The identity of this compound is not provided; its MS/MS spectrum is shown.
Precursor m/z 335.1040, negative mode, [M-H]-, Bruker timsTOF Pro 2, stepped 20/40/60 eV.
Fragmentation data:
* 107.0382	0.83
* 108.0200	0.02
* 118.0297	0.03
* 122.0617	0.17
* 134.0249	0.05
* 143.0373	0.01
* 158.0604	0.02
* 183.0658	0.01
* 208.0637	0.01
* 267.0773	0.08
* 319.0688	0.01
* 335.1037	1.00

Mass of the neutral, [M-H]- basis: 335.1040 + 1.0073 = 336.1113 Da
Considering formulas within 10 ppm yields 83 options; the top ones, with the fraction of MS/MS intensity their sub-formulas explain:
C19H16N2O4 +0.8 ppm, 98%
C9H14F2N8O4 +2.0 ppm, 99%
C11H20N4O6S +2.7 ppm, 99%
C13H17N6O3P +3.9 ppm, 99%
Fragment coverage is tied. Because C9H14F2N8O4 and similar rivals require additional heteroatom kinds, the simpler C19H16N2O4 is chosen (+0.8 ppm; RDBE 13).
What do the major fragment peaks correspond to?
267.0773 C15H11N2O3-, loss of C4H4O
134.0249 C7H4NO2-, loss of C12H11NO2
122.0617 C7H8NO-, loss of C12H7NO3
107.0382 C6H5NO-, loss of C13H10NO3
Parts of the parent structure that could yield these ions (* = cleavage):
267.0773 *C(=O)Nc1ccccc1C(=O)Nc1ccccc1OC
134.0249 *Oc1ccccc1NC(*)=O
122.0617 *Nc1ccccc1OC
107.0382 *Nc1ccccc1O*
Identification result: N-{2-[(2-methoxyphenyl)carbamoyl]phenyl}furan-2-carboxamide (C19H16N2O4) with SMILES COc1ccccc1NC(=O)c1ccccc1NC(=O)c1ccco1.
